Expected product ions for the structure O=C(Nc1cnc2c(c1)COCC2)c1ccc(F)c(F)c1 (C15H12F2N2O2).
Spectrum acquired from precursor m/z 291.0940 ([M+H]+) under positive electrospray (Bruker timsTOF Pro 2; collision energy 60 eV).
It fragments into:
Intense, above 30% of base peak: 93.058, 113.021 [C6H3F2+]
Moderate, 5-30%: 92.051, 120.069, 121.077, 122.061, 147.057
Faint, below 5%: 77.040, 104.051, 131.031, 140.031 [C7H4F2N+], 188.044, 206.079, 216.063, 261.084 [C14H11F2N2O+]
Collision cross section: 167.8
